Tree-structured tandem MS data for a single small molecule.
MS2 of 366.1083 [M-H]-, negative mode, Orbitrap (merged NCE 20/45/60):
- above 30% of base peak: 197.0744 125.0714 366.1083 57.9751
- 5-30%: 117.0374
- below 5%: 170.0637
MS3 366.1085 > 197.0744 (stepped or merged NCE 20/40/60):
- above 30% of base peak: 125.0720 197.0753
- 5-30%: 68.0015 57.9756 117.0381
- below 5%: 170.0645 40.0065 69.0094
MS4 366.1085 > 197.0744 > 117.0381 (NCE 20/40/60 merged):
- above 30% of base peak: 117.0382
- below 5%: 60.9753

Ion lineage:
C17H18F2N3O2S- -(C8H5F2NO)-> C9H13N2OS-
MolecularFormula: C17H19F2N3O2S. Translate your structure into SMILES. CC(C)(C)C(=O)Nc1nc(CC(=O)NCc2c(F)cccc2F)cs1.
